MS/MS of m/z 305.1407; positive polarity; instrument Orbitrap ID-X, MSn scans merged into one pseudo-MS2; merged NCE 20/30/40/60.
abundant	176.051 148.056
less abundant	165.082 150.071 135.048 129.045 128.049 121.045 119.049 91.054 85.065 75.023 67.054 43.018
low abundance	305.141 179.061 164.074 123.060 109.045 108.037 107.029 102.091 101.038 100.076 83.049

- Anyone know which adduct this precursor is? [M+H]+
- Peak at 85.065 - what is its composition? C5H9O+
- Neutral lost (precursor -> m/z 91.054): C8H11FN4O2
- State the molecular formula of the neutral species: C15H17FN4O2
- Substructures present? amide, benzene ring, aryl fluoride
- Molecular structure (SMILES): C1CCOC1CNC(=O)c1cn(-c2ccc(F)cc2C)nn1
